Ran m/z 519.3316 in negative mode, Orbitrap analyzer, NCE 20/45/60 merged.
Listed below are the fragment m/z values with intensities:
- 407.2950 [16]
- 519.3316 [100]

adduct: [M-H]-
candidate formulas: C31H47ClF2N2 (-1.4 ppm), C30H48O7 (-2.2 ppm), C25H50FN4O2PS (+2.4 ppm), C28H47F3O5 (+2.5 ppm), C23H48N6O5S (-3.5 ppm); 53 CHNOPSFCl formulas within 5 ppm
formula: C30H48O7
precursor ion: C30H47O7-
class: Prenol lipids / Triterpenoids
smiles: CC1(C)CCC2(C(=O)O)CCC3(C)C(=CCC4C5(C)CC(O)C(O)C(CO)(CO)C5CCC43C)C2C1O
name: Bellericagenin B
reported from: Poraqueiba guianensis
